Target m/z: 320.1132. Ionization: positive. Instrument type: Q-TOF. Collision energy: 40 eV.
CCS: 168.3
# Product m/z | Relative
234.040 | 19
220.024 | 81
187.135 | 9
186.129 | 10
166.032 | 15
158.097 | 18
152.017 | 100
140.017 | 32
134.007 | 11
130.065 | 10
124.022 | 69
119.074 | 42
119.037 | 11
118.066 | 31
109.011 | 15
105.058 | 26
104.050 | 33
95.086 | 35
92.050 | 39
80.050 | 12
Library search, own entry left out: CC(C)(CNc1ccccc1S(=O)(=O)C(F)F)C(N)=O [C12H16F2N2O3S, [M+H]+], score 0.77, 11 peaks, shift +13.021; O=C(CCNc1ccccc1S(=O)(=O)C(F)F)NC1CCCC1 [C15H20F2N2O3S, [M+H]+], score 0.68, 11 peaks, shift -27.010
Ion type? [M+H]+
Molecule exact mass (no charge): 319.1054
Formulas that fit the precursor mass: C14H17ClF3N3 (-1.2 ppm), C14H19F2NO3S (+1.7 ppm), C7H16F3N7O2S (+6.6 ppm), C15H18N3O3P (-8.3 ppm); 55 CHNOPSFCl formulas within 10 ppm
Molecular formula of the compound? C14H19F2NO3S
Assign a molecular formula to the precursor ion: C14H20F2NO3S+
What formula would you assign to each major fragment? 234.040 C9H10F2NO2S+; 220.024 C8H8F2NO2S+; 166.032 C8H8NOS+; 158.097 C11H12N+; 130.065 C9H8N+; 105.058 C7H7N+; 95.086 C7H11+; 80.050 C5H6N+
Can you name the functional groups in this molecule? sulfone, alcohol, aniline nitrogen, benzene ring
SMILES: O=S(=O)(c1ccccc1NCC(O)C1CCCC1)C(F)F
